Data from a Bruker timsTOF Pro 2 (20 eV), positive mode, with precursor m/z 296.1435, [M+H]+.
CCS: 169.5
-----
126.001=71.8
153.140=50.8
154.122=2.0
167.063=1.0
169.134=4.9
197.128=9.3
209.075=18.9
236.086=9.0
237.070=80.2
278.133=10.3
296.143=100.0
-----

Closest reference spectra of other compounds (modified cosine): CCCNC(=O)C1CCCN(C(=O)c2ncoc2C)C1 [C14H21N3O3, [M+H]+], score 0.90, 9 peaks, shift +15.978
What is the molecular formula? C14H21N3O2S
Inferred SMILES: CCCNC(=O)C1CCCN(C(=O)c2csnc2C)C1
